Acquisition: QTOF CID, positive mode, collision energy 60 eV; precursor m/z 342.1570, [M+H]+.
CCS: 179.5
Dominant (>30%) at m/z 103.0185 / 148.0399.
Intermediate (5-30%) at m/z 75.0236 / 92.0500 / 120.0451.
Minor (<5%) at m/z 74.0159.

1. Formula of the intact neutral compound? C17H19N5O3
2. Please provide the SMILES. COc1ccnc(N2CCN(C(=O)c3ccc(C(N)=O)cc3)CC2)n1
